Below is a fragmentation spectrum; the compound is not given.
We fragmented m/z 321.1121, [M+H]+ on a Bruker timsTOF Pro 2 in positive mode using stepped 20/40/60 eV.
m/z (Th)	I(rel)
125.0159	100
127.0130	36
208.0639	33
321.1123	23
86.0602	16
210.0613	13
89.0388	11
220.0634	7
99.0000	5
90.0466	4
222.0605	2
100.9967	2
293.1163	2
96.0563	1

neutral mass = 320.1040
precursor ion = C15H18ClN4O2+
diagnostic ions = 125.0159 = chlorobenzyl
formula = C15H17ClN4O2
groups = amide, secondary amine, benzene ring, morpholine, pyrazole, aryl chloride
name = N-{1-[(4-chlorophenyl)methyl]-1H-pyrazol-5-yl}morpholine-2-carboxamide
smiles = O=C(Nc1ccnn1Cc1ccc(Cl)cc1)C1CNCCO1
